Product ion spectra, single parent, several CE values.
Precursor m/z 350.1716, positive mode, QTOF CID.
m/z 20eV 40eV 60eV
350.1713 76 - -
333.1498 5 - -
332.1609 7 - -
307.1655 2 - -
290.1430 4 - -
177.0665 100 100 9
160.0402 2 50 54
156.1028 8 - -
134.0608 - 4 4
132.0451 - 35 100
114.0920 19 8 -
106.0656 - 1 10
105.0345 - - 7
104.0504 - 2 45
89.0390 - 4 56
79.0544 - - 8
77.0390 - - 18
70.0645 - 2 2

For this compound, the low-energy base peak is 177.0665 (C9H9N2O2+) and the high-energy base peak is 132.0451 (C8H6NO+).
adduct	[M+H]+
fragments	177.0665 C9H9N2O2+, 160.0402 C9H6NO2+, 132.0451 C8H6NO+, 114.0920 C6H12NO+, 104.0504 C7H6N+, 89.0390 C7H5+, 77.0390 C6H5+
formula	C17H23N3O5
smiles	NC(=O)NCc1ccc(C(=O)N(CCC(=O)O)CC2CCCO2)cc1
